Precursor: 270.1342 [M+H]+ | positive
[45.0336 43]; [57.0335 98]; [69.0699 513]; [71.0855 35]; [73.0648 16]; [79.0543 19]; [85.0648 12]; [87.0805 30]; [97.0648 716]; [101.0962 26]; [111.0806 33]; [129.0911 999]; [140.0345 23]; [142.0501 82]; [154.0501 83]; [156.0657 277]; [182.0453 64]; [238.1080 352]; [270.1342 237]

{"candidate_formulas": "C14H23NS2 (-1.0 ppm), C13H19NO5 (+2.2 ppm), C11H21F2NO2S (+3.0 ppm), C6H17ClFN9 (-3.8 ppm); 7 CHNOPSFCl formulas within 5 ppm", "formula": "C13H19NO5", "fragments": "129.0911 C7H13O2+; 97.0648 C6H9O+; 69.0699 C5H9+", "class": "Organoheterocyclic compounds > Pyridines and derivatives > Hydropyridines", "smiles": "COC(O)(CC(C)C)C1Oc2cc(C)[nH]c(=O)c2O1", "instrument": "Orbitrap ID-X", "collision_energy": "NCE 20%"}
